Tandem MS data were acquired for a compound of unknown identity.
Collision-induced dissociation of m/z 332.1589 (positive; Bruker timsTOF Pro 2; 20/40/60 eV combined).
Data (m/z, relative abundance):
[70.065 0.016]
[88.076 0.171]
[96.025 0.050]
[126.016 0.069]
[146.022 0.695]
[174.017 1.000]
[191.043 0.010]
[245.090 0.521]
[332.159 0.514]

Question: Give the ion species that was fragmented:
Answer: [M+H]+
Question: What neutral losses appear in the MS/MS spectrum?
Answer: C4H9NO (morpholine) to 245.090
Question: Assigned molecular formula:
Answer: C15H20F3N3O2
Question: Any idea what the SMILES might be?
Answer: CC(C)(CNC(=O)c1ccc(C(F)(F)F)nc1)N1CCOCC1
